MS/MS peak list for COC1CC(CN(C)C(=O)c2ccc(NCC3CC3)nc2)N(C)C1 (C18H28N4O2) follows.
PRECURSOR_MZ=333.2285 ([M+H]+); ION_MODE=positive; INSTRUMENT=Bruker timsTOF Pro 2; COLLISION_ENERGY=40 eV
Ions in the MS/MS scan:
106.0533 33
121.0405 271
128.1080 65
133.0407 79
146.0612 45
147.0569 44
175.0874 999
CCS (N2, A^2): 188.0
